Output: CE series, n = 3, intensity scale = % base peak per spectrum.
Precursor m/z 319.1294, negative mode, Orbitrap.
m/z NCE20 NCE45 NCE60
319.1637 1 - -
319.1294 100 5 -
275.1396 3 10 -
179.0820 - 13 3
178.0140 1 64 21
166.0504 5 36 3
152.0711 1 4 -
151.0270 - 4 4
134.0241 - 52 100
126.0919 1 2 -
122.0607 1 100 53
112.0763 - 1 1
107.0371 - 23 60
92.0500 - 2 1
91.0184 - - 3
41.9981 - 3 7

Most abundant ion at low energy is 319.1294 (C16H19N2O5-); at high energy it is 134.0241 (C7H4NO2-).
1. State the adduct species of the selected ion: [M-H]-
2. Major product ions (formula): 179.0820 C9H11N2O2-, 178.0140 C8H4NO4-, 166.0504 C8H8NO3-, 134.0241 C7H4NO2-, 122.0607 C7H8NO-, 107.0371 C6H5NO-
3. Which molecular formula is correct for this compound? C16H20N2O5
4. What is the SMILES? COc1cc(NC(=O)CN2CCCCCC2=O)ccc1C(=O)O
